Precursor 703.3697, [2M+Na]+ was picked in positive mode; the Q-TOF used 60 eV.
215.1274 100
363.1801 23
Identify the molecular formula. C19H24N4O2.
